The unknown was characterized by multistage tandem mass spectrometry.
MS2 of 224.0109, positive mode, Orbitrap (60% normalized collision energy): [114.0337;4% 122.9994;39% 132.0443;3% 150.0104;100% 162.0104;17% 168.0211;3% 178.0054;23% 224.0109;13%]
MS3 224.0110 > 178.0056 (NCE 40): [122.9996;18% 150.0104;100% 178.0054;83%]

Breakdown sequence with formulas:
C10H7ClNO3+ -(CH2O2)-> C9H5ClNO+
Adduct	[M+H]+
Formula	C10H6ClNO3
Smiles	c1(=O)c(C(=O)O)c[nH]c2ccc(Cl)cc12
